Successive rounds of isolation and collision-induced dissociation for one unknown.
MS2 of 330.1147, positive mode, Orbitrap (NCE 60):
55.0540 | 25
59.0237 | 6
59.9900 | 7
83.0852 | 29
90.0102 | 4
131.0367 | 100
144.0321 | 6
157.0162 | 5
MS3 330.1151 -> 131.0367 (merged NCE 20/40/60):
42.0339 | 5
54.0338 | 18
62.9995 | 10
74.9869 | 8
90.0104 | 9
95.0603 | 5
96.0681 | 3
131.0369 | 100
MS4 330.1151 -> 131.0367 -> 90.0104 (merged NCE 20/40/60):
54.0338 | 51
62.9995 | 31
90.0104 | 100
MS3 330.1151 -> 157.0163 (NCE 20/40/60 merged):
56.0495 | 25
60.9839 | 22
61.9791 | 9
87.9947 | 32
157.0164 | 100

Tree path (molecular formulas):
C13H21ClN5OS+ -(C8H13N3OS)-> C5H8ClN2+ -(C2H3N)-> C3H5ClN+
C13H21ClN5OS+ -(C7H15N3S)-> C6H6ClN2O+
- What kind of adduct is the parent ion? [M+H]+
- Chemical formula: C13H20ClN5OS
- Any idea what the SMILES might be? C1CCCC(NC(=S)NNC(=O)c2c(Cl)c(C)nn2C)C1
